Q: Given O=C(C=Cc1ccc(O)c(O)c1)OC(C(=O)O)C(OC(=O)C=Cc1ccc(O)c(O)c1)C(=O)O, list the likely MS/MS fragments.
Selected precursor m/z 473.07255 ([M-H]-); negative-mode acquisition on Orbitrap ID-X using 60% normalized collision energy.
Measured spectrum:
30-100% | 135.04489 [C8H7O2-] 149.00886 [C4H5O6-] 179.03462 [C9H7O4-]
5-30% | 59.01351 [C2H3O2-] 72.99279 [C2HO3-] 87.00847 [C3H3O3-] 161.02416 [C9H5O3-]
0-5% | 103.00338 [C3H3O4-] 112.98781 [C4HO4-] 134.03711 [C8H6O2-] 163.03983 [C9H7O3-] 191.03451 [C10H7O4-] 219.02904 [C11H7O5-]
